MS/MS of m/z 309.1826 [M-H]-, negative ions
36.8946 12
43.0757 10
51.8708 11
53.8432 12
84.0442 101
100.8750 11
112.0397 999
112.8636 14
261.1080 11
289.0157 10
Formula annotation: C16H26N2O4. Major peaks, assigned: 112.0397 C5H6NO2-, 84.0442 C4H6NO-. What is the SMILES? CC1CCC(N2CC(C(=O)N(C)CCC(=O)O)CC2=O)CC1. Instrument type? Bruker timsTOF Pro 2. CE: 60 eV. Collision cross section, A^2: 188.0.
